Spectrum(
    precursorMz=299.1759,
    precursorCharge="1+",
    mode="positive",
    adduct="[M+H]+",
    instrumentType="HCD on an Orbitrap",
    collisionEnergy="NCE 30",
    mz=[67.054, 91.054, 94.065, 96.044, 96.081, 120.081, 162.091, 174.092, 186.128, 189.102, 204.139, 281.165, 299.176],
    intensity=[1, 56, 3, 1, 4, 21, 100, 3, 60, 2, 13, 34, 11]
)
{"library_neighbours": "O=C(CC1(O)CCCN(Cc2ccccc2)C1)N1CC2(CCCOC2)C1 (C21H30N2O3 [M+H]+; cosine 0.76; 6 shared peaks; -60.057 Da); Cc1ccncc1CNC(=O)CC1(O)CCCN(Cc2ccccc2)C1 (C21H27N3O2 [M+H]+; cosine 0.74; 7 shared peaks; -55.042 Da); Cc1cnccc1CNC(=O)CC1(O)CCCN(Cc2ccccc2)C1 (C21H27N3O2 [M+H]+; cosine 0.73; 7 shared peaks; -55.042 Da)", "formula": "C18H22N2O2", "groups": "alcohol, tertiary amine, benzene ring, pyridine, piperidine", "smiles": "O=c1ccccn1CC1(O)CCN(Cc2ccccc2)CC1"}
